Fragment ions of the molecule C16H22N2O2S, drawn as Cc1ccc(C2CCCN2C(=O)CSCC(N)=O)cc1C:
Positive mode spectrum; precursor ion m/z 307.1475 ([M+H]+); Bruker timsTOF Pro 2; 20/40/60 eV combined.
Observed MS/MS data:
mz[91.0546] = 13; mz[105.0701] = 20; mz[117.0702] = 13; mz[119.0860] = 64; mz[128.0595] = 17; mz[129.0703] = 44; mz[131.0858] = 24; mz[143.0855] = 17; mz[144.0938] = 44; mz[156.0483] = 25; mz[156.0938] = 30; mz[159.1174] = 100; mz[171.1174] = 44; mz[262.1264] = 60; mz[290.1212] = 80; mz[307.1477] = 27.
CCS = 173.4
